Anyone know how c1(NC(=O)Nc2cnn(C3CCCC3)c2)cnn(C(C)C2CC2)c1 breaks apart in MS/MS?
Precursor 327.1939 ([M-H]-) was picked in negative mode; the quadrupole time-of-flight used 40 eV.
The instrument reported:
81.034 [63]
107.013 [15]
108.021 [100]
123.093 [2]
149.072 [10]
150.103 [11]
176.083 [3]
Collision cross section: 195.8
